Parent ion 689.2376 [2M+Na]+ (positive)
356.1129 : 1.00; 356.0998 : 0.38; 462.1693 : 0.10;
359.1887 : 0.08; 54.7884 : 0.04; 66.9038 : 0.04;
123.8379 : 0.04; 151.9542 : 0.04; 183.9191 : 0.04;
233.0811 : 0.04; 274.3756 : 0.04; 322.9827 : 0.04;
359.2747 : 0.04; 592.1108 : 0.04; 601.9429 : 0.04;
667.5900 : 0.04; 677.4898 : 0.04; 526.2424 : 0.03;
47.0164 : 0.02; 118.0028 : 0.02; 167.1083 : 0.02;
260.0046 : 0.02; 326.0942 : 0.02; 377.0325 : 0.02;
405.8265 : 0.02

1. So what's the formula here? C17H20ClN3O2
2. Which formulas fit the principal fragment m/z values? 356.1129 C17H20ClN3NaO2+
3. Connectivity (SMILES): CC(C)C1C(=O)NCCN1Cc1ncc(-c2cccc(Cl)c2)o1
4. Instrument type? Bruker timsTOF Pro 2
5. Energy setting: 60 eV
6. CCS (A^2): 259.3
